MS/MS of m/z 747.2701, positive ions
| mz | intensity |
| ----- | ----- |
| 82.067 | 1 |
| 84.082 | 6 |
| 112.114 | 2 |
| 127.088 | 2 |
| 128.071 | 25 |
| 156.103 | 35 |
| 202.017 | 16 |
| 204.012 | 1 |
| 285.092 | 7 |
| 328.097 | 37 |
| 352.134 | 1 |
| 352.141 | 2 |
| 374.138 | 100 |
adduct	[2M+H]+
formula	C15H23N3O6S
fragments	202.017 C7H8NO4S+; 156.103 C8H14NO2+; 128.071 C6H10NO2+; 84.082 C5H10N+
diagnostic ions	84.082 = tetrahydropyridinium (piperidine type)
groups	ester, methoxy, sulfonamide, carbamate, piperidine
name	ethyl 4-[5-(methoxycarbonyl)-1-methyl-1H-pyrrole-3-sulfonamido]piperidine-1-carboxylate
smiles	O(C)C(=O)c1cc(S(=O)(=O)NC2CCN(C(=O)OCC)CC2)cn1C
instrument	Bruker timsTOF Pro 2
collision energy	20/40/60 eV combined
ccs	259.2
